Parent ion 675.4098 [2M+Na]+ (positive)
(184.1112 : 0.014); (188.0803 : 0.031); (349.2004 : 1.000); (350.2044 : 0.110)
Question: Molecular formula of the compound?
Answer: C19H26N4O
Question: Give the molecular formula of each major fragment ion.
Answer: 349.2004 C19H26N4NaO+, 188.0803 C8H11N3NaO+
Question: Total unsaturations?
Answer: 9
Question: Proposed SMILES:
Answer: Cc1cc(NC(=O)N2CCCc3ccccc3CC2)nn1C(C)C
Question: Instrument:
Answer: Bruker timsTOF Pro 2
Question: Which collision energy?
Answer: 20/40/60 eV combined
Question: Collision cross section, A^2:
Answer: 256.9
